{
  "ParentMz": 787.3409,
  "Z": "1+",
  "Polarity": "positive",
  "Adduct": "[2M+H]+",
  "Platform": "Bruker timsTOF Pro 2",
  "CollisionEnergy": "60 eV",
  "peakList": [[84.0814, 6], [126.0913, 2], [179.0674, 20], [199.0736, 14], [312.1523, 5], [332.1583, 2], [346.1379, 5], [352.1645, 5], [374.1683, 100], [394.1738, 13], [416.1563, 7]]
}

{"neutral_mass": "393.1664", "precursor_ion": "C40H45F6N6O4+", "fragments": "394.1738 C20H23F3N3O2+; 84.0814 C5H10N+", "formula": "C20H22F3N3O2", "rdbe": "10", "groups": "amide, benzene ring, pyrrolidine, trifluoromethyl", "smiles": "CC(=O)N1CCC(C)(c2nc(C3(c4cccc(C(F)(F)F)c4)CCC3)no2)C1"}
